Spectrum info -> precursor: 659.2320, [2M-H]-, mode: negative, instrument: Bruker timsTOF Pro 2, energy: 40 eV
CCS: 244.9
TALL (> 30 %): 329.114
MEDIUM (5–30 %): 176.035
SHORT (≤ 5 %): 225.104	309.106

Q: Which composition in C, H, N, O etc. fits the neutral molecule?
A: C15H17F3N2O3
Q: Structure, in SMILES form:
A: O=C(O)c1cccc(CNC(=O)N2CCCC(C(F)(F)F)C2)c1
